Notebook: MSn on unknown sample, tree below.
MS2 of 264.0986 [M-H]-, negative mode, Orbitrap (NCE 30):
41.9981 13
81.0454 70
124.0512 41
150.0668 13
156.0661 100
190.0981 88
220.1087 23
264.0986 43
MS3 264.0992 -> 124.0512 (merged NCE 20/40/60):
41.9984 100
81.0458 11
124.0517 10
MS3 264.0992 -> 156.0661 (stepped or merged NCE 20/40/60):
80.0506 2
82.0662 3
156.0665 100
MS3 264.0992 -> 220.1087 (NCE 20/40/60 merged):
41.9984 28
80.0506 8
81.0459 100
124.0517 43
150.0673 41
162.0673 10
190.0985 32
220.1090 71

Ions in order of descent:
C12H14N3O4- -(C7H8O3)-> C5H6N3O-
C12H14N3O4- -(C5H4N2O)-> C7H10NO3-
C12H14N3O4- -(CO2)-> C11H14N3O2-
1. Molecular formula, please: C12H15N3O4
2. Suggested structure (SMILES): Cc1[nH]ncc1C(=O)N1CC2COCC2(C(=O)O)C1
